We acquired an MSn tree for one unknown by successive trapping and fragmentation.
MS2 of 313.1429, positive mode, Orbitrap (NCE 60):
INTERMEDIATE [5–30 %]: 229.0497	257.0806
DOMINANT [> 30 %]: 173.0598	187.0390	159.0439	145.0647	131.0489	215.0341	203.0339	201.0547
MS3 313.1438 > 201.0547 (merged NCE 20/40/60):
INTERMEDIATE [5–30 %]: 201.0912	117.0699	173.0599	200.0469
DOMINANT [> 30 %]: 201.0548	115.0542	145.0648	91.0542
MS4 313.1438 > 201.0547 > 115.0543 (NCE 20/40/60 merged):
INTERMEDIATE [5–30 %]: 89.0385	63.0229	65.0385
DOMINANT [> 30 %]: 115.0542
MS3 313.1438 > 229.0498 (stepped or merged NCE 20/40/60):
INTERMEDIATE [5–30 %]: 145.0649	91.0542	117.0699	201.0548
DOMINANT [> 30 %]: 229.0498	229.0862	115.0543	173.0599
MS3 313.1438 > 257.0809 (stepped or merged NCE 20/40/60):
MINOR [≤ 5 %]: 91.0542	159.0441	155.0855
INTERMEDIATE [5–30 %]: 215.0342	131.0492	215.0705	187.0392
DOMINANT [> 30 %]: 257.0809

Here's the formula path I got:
C19H21O4+ -(C7H12O)-> C12H9O3+
C19H21O4+ -(C6H12)-> C13H9O4+
C19H21O4+ -(C4H8)-> C15H13O4+
- Adduct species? [M+H]+
- Best-fit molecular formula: C19H20O4
- What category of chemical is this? Pyranocoumarins
- Structure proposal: C=CC(C)(C)c1c2c(c(O)c3ccc(=O)oc13)C=CC(C)(C)O2
- Best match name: nor-Dentatin
